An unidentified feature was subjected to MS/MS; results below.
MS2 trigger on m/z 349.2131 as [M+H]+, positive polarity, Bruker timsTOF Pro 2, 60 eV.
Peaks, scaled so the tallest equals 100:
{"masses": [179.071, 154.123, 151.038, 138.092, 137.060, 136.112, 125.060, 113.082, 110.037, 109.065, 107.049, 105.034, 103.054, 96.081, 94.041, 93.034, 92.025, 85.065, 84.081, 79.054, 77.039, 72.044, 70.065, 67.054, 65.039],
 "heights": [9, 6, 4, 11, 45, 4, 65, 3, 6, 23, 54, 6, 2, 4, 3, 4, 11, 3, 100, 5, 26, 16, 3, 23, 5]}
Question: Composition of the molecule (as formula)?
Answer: C19H28N2O4
Question: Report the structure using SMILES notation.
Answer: COc1cccc(OCCC(=O)NC2CCCC2N2CCC(O)C2)c1
